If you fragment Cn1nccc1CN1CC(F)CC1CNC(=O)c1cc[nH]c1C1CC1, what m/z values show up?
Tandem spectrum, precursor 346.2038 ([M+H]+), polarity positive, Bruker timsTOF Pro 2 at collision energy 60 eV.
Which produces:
106.0656:100[C7H8N+] 79.0551:44 95.0609:33[C5H7N2+] 77.0394:24 134.0606:7[C8H8NO+] 105.0580:4
CCS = 180.3
